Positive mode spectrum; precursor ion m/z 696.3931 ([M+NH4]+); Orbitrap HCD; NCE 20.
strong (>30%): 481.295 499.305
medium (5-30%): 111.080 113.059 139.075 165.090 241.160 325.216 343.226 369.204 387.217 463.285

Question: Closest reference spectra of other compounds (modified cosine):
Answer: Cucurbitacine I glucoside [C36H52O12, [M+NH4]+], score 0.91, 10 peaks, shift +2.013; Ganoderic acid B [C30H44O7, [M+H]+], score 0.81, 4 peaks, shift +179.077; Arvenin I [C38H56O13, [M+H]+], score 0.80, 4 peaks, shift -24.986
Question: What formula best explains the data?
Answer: C36H54O12
Question: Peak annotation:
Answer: 499.305 C30H43O6+, 481.295 C30H41O5+, 139.075 C8H11O2+
Question: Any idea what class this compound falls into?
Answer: Steroids and steroid derivatives / Steroidal glycosides
Question: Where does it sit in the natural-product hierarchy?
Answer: Terpenoids > Triterpenoids > Cucurbitane triterpenoids
Question: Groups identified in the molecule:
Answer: ketone, alcohol, glycoside, steroid-type tetracycle
Question: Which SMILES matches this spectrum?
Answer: CC(C)(O)C=CC(=O)C(C)(O)C1C(O)CC2(C)C3CC=C4C(CC(OC5OC(CO)C(O)C(O)C5O)C(=O)C4(C)C)C3(C)C(=O)CC12C
Question: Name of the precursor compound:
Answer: arvenin III
